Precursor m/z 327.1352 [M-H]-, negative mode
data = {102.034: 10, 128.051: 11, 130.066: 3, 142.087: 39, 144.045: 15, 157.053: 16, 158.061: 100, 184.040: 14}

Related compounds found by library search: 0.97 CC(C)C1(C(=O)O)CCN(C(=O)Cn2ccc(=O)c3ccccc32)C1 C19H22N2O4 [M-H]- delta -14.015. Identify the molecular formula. C18H20N2O4. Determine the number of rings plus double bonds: 10. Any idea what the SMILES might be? n1(CC(=O)N2CC(C)C(C)(C(=O)O)C2)ccc(=O)c2ccccc21. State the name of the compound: (3S,4S)-3,4-dimethyl-1-[2-(4-oxo-1,4-dihydroquinolin-1-yl)acetyl]pyrrolidine-3-carboxylic acid. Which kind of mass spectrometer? Bruker timsTOF Pro 2. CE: 40 eV. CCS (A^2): 189.6.
